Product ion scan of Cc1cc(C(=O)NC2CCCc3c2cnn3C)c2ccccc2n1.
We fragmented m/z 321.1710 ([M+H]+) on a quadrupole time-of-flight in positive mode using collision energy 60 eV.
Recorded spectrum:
# m/z,интенсивность
77.039,8
103.055,9
115.055,12
128.051,21
135.092,21
142.066,23
143.074,43
144.081,100
159.092,64
169.077,8
187.087,67
CCS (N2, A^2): 184.8
